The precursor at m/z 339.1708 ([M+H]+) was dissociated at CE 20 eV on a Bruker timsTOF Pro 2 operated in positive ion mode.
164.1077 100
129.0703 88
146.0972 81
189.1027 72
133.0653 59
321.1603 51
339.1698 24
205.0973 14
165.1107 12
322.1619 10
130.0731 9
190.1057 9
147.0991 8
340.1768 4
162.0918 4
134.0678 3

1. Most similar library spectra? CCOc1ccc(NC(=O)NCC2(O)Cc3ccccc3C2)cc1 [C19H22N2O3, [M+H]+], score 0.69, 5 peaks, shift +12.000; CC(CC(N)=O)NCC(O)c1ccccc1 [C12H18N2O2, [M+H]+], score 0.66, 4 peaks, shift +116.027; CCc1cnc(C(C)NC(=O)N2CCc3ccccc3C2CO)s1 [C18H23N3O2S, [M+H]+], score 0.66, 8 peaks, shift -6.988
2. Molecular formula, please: C20H22N2O3
3. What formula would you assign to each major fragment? 164.1077 C10H14NO+; 146.0972 C10H12N+; 129.0703 C10H9+
4. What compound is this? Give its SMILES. c12ccccc1CC(O)(CNC(=O)NC1CCc3c(O)cccc31)C2
